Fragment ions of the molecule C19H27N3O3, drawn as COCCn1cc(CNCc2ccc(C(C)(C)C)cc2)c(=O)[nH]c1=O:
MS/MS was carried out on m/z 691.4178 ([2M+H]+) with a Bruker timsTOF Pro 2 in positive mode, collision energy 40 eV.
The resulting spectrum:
{"MZ": [147.117, 148.125, 162.126, 183.077, 184.070, 346.214],
 "intensity": [16, 6, 5, 89, 3, 100]}
